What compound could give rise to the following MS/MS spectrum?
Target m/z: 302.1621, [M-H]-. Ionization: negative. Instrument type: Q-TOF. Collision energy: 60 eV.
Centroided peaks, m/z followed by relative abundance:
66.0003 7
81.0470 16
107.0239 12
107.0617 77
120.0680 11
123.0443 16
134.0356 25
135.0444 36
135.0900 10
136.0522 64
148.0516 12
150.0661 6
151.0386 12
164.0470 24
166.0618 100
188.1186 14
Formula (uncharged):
C15H21N5O2
Translate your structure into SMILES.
COCc1nc(O)cc(N2CCC(c3c[nH]nc3C)CC2)n1
